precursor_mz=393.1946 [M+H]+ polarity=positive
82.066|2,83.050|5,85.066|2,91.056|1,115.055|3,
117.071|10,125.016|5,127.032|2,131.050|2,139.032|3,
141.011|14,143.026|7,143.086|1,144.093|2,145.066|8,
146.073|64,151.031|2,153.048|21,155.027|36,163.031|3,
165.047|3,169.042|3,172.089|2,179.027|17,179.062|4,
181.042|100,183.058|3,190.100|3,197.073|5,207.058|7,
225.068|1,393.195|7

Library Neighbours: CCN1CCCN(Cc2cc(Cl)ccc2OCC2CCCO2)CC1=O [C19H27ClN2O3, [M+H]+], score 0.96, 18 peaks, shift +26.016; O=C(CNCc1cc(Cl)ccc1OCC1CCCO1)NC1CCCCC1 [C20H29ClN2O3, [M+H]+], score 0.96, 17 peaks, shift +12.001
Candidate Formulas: C21H29ClN2O3 (+1.7 ppm), C16H27ClF2N6O (-7.6 ppm), C14H28N6O5S (+8.0 ppm), C18H31Cl2FN4 (-9.3 ppm); 90 CHNOPSFCl formulas within 10 ppm
Formula: C21H29ClN2O3
Precursor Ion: C21H30ClN2O3+
Diagnostic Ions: 125.016 = chlorobenzyl
Smiles: O=C(NC1CCN(Cc2cc(Cl)ccc2OCC2CCCO2)CC1)C1CC1
Instrument: Bruker timsTOF Pro 2
Collision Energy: 40 eV
Ccs: 194.7
